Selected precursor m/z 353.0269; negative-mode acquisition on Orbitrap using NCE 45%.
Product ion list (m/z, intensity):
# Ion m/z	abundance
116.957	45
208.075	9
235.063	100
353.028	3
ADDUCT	[M-H]-
NEUTRAL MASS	354.0342
FRAGMENTS	235.063 C13H7N4O-, 208.075 C12H8N4-, 116.957 C4H2ClS-
FORMULA	C17H11ClN4OS
SMILES	c1cc2nc(-c3ccc(NC(=O)c4cc(Cl)cs4)cc3)[nH]c2cn1
